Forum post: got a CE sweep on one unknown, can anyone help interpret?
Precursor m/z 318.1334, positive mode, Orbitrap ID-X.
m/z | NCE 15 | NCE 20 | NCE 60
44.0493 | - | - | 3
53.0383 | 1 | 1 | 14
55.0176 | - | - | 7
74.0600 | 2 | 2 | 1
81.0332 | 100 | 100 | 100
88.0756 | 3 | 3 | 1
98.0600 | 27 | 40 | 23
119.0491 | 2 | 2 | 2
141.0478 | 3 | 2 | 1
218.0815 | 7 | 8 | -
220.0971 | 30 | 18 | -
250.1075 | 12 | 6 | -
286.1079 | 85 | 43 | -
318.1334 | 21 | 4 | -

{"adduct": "[M+H]+", "fragments": "286.1079 C16H16NO4+; 250.1075 C13H16NO4+; 220.0971 C12H14NO3+; 98.0600 C5H8NO+; 81.0332 C5H5O+; 53.0383 C4H5+", "formula": "C17H19NO5", "smiles": "COCCN(Cc1ccoc1)C(=O)C1COc2ccccc2O1"}
